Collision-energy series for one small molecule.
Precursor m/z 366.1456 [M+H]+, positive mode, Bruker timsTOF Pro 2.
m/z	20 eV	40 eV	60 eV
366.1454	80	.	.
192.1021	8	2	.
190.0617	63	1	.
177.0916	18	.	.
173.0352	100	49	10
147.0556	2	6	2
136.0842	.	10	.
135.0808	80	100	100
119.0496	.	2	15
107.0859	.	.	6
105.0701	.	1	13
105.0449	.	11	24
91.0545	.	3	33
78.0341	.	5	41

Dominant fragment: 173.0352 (C9H5N2O2+) at low energy, 135.0808 (C9H11O+) at high energy.
Question: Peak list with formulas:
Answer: 190.0617 C9H8N3O2+, 177.0916 C11H13O2+, 173.0352 C9H5N2O2+, 135.0808 C9H11O+, 105.0701 C8H9+, 91.0545 C7H7+
Question: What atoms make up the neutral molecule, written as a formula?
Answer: C20H19N3O4
Question: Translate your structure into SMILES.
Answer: COC(=O)CC(NC(=O)c1cnc2ccccn2c1=O)c1ccc(C)cc1
